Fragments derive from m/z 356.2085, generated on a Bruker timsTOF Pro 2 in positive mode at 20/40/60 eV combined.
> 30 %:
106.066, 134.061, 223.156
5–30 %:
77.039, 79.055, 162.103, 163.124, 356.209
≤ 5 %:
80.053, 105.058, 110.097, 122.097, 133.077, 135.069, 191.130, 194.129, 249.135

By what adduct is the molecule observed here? [M+H]+. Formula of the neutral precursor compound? C19H25N5O2. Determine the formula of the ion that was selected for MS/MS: C19H26N5O2+. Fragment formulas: 223.156 C11H19N4O+; 134.061 C8H8NO+; 106.066 C7H8N+; 79.055 C6H7+; 77.039 C6H5+. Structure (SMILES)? COCc1n[nH]c(C2CN(C(=O)c3cc[nH]c3C3CC3)CC2C2CC2)n1.
